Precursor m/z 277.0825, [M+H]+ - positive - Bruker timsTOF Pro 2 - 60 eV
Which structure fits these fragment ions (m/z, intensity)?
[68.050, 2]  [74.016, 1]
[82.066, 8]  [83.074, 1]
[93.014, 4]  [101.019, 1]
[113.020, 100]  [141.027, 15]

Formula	C11H14F2N2O2S
Smiles	NCC1CCN(S(=O)(=O)c2ccc(F)c(F)c2)C1
